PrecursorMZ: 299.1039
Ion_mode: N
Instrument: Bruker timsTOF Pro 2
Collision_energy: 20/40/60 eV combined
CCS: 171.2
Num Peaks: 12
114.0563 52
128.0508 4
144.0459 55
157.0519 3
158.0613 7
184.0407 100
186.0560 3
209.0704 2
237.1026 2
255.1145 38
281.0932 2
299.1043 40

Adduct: [M-H]-
Formula: C16H16N2O4
Smiles: O=C(O)C1CCCN1C(=O)Cn1ccc(=O)c2ccccc21
Name: 1-[2-(4-oxo-1,4-dihydroquinolin-1-yl)acetyl]pyrrolidine-2-carboxylic acid
